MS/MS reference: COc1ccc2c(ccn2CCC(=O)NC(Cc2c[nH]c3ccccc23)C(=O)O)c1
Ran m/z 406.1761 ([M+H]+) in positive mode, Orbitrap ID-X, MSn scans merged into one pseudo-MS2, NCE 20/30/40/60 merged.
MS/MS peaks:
77.038 11 C6H5+
89.038 27
90.046 18
91.054 9
95.049 7
103.054 8
115.054 11 C9H7+
117.057 100 C8H7N+
118.065 21 C8H8N+
130.065 42 C9H8N+
145.052 19 C9H7NO+
146.060 24 C9H8NO+
160.076 100 C10H10NO+
188.071 20 C11H10NO2+
202.086 12 C12H12NO2+
406.177 12 C23H24N3O4+
